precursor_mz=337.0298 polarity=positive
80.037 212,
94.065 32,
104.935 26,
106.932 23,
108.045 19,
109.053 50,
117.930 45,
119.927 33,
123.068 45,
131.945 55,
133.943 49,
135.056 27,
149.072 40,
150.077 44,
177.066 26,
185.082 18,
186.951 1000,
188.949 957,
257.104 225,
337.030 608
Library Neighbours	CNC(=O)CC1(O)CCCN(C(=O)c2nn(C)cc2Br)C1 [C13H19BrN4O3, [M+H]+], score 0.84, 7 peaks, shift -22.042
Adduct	[M+H]+
Neutral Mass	336.0222
Formula	C13H13BrN4O2
Smiles	Cc1cnc2c(c1)N(C(=O)c1c(Br)cnn1C)CCO2
Instrument	Bruker timsTOF Pro 2
Collision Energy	stepped 20/40/60 eV
Ccs	161.8
